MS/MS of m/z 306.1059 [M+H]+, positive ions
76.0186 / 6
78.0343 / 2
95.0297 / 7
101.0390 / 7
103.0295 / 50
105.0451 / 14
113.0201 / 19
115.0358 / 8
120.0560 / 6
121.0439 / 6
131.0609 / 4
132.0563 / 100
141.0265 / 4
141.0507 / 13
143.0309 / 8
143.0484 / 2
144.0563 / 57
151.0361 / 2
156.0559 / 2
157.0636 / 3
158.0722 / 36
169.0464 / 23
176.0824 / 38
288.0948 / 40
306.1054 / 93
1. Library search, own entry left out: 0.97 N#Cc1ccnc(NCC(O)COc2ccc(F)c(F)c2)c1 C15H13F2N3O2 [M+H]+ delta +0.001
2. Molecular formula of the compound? C15H13F2N3O2
3. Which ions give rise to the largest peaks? 288.0948 C15H12F2N3O+; 176.0824 C9H10N3O+; 169.0464 C9H7F2O+; 113.0201 C6H3F2+; 103.0295 C6H3N2+
4. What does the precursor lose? H2O (water) to 288.0948
5. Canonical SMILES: N(CC(O)COc1ccc(F)c(F)c1)c1ccc(C#N)cn1
6. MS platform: Bruker timsTOF Pro 2
7. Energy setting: 20/40/60 eV combined
8. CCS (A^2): 174.5
